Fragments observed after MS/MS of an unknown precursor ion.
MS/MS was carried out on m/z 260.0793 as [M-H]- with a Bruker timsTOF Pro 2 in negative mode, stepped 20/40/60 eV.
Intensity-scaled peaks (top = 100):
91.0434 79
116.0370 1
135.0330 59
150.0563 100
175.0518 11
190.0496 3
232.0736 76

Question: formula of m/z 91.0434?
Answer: C6H5N-
Question: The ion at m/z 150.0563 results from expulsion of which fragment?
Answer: C3H2N4O
Question: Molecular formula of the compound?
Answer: C11H11N5O3
Question: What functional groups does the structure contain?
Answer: ester, amide, methoxy, benzene ring
Question: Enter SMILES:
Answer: COC(=O)c1ccc(NC(=O)Cn2cnnn2)cc1
